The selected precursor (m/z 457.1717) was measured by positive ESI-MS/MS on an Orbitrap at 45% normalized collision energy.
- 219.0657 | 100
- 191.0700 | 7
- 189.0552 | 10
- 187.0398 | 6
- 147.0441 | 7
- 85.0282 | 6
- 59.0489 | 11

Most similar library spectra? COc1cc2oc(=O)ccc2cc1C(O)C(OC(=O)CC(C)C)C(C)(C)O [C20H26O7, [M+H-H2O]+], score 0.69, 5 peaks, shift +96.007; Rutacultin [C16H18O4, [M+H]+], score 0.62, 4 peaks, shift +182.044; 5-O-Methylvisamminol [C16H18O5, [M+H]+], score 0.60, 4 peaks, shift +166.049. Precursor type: [M+H]+. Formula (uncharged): C21H28O11. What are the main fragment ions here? 219.0657 C12H11O4+, 191.0700 C11H11O3+, 189.0552 C11H9O3+, 187.0398 C11H7O3+, 147.0441 C9H7O2+, 85.0282 C4H5O2+, 59.0489 C3H7O+. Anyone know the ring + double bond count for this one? 8. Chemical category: Lipids and lipid-like molecules > Fatty Acyls > Fatty acyl glycosides. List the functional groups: alcohol, methoxy, glycoside, benzene ring. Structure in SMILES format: C1(O)C(O)C(CO)OC(OC(c2cc3ccc(=O)oc3cc2OC)C(O)C(C)(C)O)C1O.
